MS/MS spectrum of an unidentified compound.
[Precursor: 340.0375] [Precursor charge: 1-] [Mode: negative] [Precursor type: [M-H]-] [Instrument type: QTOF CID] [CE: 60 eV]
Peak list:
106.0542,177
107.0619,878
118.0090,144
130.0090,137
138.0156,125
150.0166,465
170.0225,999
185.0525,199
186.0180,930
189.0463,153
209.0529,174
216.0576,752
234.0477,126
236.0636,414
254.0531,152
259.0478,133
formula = C14H10F3N3O2S
name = 4-cyano-N-(3-methylpyridin-4-yl)-3-(trifluoromethyl)benzene-1-sulfonamide
smiles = Cc1cnccc1NS(=O)(=O)c1ccc(C#N)c(C(F)(F)F)c1
